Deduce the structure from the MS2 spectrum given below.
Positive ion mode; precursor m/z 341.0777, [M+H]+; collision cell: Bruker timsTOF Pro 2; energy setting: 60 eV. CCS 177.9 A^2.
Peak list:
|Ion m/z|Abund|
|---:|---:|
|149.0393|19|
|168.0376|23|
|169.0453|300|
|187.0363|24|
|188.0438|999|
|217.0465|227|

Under [M+H]+, neutral M equals 341.0777 - 1.0073 = 340.0704 Da.
Taking C15H14F2N2O3S from the 115 candidates at 10 ppm (+3.2 ppm error, RDBE 9).
Fragment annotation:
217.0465 C13H7F2O+, loss of C2H8N2O2S
188.0438 C12H6F2+, loss of C3H9N2O3S
169.0453 C12H6F+, loss of C3H9FN2O3S
Each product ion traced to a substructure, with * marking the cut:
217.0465 *C(=O)c1ccc(-c2ccc(F)cc2)cc1F
188.0438 *c1ccc(-c2ccc(F)cc2)cc1F
Best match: NS(=O)(=O)CCNC(=O)c1ccc(-c2ccc(F)cc2)cc1F [C15H14F2N2O3S]
